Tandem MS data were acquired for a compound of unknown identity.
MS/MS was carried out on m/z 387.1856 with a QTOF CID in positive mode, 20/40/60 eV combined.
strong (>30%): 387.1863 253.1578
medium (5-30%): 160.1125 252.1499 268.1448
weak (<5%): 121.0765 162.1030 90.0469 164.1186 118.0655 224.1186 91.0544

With [M+H]+ as the ion type, we get M = 387.1856 - 1.0073 = 386.1783.
Mass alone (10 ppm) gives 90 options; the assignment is C20H26N4O2S, error +1.8 ppm, RDBE 10.
Sub-formulas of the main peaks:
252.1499 C16H18N3+, loss of C4H9NO2S
162.1030 C9H12N3+, loss of C11H15NO2S
121.0765 C7H9N2+, loss of C13H18N2O2S
90.0469 C7H6+, loss of C13H21N4O2S
Structural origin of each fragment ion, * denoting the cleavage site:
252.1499 *c1ccc(CNc2nc(C)nc3c2CCCC3)cc1
162.1030 *Nc1nc(C)nc2c1CCCC2
90.0469 *Cc1ccc(*)cc1
Note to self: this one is Cc1nc2c(c(NCc3ccc(S(=O)(=O)N4CCCC4)cc3)n1)CCCC2, C20H26N4O2S.
